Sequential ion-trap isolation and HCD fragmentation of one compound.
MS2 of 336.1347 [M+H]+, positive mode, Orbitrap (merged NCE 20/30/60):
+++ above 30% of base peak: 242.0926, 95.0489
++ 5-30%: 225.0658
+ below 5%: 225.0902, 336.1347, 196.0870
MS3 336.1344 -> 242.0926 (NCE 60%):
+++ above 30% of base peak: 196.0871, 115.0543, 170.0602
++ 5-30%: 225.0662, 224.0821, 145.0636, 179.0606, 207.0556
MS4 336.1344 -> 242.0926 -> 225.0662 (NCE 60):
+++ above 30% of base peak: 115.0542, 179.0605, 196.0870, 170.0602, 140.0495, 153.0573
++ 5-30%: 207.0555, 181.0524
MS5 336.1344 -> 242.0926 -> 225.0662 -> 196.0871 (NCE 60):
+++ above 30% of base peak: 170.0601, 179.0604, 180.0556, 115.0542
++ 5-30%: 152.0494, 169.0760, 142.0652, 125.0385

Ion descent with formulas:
C19H18N3O3+ -(C6H6O)-> C13H12N3O2+ -(H3N)-> C13H9N2O2+
- Candidate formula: C19H17N3O3
- SMILES: Cc1ccc(CNc2ncnc3ccc(-c4ccc(CO)o4)cc23)o1
